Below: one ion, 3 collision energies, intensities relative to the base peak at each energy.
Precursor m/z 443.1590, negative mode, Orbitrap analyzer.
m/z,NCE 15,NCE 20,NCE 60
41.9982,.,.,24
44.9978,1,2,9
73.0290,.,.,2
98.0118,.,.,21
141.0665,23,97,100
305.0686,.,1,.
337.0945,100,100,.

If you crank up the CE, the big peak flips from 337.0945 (C16H18ClN2O4-) to 141.0665 (C6H9N2O2-).
1. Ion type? [M+HCOO]-
2. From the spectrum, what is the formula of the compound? C19H27ClN2O5
3. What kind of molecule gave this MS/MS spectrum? Peptidomimetics / Hybrid peptides
4. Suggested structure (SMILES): COC(=O)CC(NC(=O)C(NC(=O)OC(C)C)C(C)C)c1ccc(Cl)cc1
5. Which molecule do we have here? (S,S)-Valifenalate
